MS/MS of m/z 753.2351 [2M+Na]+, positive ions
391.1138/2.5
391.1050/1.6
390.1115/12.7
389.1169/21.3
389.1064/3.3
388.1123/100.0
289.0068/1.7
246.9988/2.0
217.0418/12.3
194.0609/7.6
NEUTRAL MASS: 365.1232
FORMULA: C17H23N3O2S2
FRAGMENTS: 388.1123 C17H23N3NaO2S2+; 194.0609 C8H13NNaOS+
RDBE: 8
SMILES: Cc1sc2nc(CSCC(=O)NC3CCCCC3)[nH]c(=O)c2c1C
INSTRUMENT: Bruker timsTOF Pro 2
COLLISION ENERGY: 60 eV
CCS: 265.0
